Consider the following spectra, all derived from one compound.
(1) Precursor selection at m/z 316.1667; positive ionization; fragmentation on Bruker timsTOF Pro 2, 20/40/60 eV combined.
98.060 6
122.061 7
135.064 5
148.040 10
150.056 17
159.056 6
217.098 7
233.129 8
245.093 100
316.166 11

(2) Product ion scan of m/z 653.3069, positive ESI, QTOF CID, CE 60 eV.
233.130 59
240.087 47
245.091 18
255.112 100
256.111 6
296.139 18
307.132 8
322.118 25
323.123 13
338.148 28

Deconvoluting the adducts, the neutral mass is 315.1594 from 316.1667 as [M+H]+, 315.1588 from 653.3069 as [2M+Na]+.
formula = C17H21N3O3
fragments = from the [M+H]+ precursor, 245.093 C13H13N2O3+, 233.129 C13H17N2O2+, 150.056 C8H8NO2+, 148.040 C8H6NO2+, 122.061 C7H8NO+
smiles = COc1ccc(C(=O)N2CCCC2)cc1NCc1cc(C)on1
